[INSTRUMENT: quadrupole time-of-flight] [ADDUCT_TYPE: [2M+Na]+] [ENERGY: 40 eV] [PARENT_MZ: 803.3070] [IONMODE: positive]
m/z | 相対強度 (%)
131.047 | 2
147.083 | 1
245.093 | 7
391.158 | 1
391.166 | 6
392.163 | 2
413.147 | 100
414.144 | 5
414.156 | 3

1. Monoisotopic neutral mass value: 390.1580
2. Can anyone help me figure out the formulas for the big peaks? 413.147 C23H22N2NaO4+; 245.093 C16H14NaO+
3. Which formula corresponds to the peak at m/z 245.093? C16H14NaO+
4. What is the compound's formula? C23H22N2O4
5. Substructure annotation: amide, benzene ring, furan
6. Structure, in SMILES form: Cc1ccc(C(=O)NC2CCOc3c(C)cccc32)cc1NC(=O)c1ccco1
7. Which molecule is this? N-(2-methyl-5-{[(4S)-8-methyl-3,4-dihydro-2H-1-benzopyran-4-yl]carbamoyl}phenyl)furan-2-carboxamide
